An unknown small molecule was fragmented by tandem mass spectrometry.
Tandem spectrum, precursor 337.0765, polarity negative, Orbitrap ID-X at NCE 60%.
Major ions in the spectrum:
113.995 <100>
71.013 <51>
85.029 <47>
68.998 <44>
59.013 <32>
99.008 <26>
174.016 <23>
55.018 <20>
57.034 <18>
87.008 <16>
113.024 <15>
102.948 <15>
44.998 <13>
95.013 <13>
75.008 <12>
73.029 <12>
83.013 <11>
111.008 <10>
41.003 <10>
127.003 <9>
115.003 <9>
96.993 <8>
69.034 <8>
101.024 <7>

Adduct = [M-H]-
Formula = C12H18O11
Class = Fatty acyl glycosides
Smiles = C1(OC2=C(O)C(C(O)CO)OC2=O)OC(CO)C(O)C(O)C1O
Name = ascorbyl glucoside
